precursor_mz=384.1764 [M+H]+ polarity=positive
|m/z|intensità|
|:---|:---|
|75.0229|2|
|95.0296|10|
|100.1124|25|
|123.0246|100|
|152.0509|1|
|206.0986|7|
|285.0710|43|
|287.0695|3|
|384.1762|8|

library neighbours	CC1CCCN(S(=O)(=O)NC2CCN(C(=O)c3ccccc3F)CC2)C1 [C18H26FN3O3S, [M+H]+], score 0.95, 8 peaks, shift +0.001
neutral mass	383.1679
candidate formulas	C17H31ClFNO3S (-1.6 ppm), C18H26FN3O3S (+3.2 ppm), C13H26F5N3O2S (+6.6 ppm), C20H27ClFNO3 (+7.2 ppm), C14H28ClFN5O2P (+9.9 ppm); 75 CHNOPSFCl formulas within 10 ppm
formula	C18H26FN3O3S
fragments	285.0710 C12H14FN2O3S+, 206.0986 C12H13FNO+, 123.0246 C7H4FO+, 100.1124 C6H14N+, 95.0296 C6H4F+
smiles	O=C(c1ccccc1F)N1CCC(NS(=O)(=O)N2CCCCCC2)CC1
instrument	Bruker timsTOF Pro 2
collision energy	20/40/60 eV combined
ccs	187.8
